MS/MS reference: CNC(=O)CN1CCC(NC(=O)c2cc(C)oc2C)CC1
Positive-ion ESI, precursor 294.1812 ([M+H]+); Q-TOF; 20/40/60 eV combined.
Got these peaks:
123.045 | 1000 C7H7O2+; 294.182 | 515 C15H24N3O3+; 155.118 | 130 C8H15N2O+; 235.145 | 115 C13H19N2O2+; 96.081 | 105 C6H10N+; 81.034 | 79 C5H5O+
192.102 | 61 C11H14NO2+; 206.119 | 28 C12H16NO2+; 101.071 | 26 C4H9N2O+; 113.108 | 26 C6H13N2+; 95.049 | 20 C6H7O+
CCS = 172.9
